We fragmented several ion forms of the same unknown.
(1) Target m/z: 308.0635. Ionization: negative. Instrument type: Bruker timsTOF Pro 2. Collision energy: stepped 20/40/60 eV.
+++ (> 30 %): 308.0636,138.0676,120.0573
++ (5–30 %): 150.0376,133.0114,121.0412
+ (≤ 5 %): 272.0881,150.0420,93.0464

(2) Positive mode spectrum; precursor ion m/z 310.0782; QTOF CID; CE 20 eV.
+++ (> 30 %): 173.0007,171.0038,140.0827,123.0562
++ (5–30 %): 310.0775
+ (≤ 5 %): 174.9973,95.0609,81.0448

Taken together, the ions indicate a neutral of 309.0708 from 308.0635 as [M-H]-; 309.0709 from 310.0782 as [M+H]+.
FORMULA	C14H16ClN3OS
FRAGMENTS	from the [M-H]- precursor, 150.0376 C8H8NS-; 138.0676 C6H8N3O-; 133.0114 C8H5S-; 121.0412 C6H5N2O-; 120.0573 C6H6N3-
SMILES	O=C(CCc1c[nH]cn1)NC1CCCc2sc(Cl)cc21
